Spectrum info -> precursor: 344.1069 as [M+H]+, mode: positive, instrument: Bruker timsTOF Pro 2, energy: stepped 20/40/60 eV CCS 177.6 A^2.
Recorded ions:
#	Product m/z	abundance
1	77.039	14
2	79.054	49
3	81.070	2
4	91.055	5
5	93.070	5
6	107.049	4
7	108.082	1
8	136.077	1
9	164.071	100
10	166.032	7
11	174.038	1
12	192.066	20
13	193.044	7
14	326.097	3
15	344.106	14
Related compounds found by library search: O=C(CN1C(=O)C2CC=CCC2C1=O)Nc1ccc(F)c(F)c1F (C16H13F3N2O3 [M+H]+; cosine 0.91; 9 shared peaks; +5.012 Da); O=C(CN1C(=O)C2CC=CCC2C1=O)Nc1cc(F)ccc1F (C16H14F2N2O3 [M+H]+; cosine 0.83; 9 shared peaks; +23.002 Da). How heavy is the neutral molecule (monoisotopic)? 343.0991. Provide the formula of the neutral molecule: C17H17N3O3S. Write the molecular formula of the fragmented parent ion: C17H18N3O3S+. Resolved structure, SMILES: Cc1sc(NC(=O)CN2C(=O)C3CC=CCC3C2=O)c(C#N)c1C.
